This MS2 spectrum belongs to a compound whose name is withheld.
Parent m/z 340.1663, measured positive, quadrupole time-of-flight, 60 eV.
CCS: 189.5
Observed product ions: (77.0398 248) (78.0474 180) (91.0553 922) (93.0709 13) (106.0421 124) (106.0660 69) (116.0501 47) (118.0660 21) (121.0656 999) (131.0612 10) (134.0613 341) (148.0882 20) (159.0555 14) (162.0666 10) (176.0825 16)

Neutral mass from [M+H]+: 340.1663 - 1.0073 = 339.1590 Da.
Neutral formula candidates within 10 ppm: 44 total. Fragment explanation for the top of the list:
C12H21N9OS +0.1 ppm, 100%
C16H22FN3O4 -1.2 ppm, 100%
C19H21N3O3 +2.2 ppm, 100%
C14H22ClN7O +4.7 ppm, 100%
Result: C19H21N3O3 (+2.2 ppm, RDBE 11). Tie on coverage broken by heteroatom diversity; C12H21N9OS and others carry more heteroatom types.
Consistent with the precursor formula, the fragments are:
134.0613 C8H8NO+, loss of C11H14N2O2
121.0656 C8H9O+, loss of C11H13N3O2
91.0553 C7H7+, loss of C12H15N3O3; benzyl/tropylium
78.0474 C6H6+, loss of C13H16N3O3
77.0398 C6H5+, loss of C13H17N3O3; phenyl
Substructures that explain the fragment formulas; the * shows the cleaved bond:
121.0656 *Cc1cccc(OC)c1
78.0474 *c1cccc(*)c1
77.0398 *c1cccc(*)c1
These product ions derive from COc1cccc(COc2cccc(NCc3noc(C)n3)c2C)c1, molecular formula C19H21N3O3.
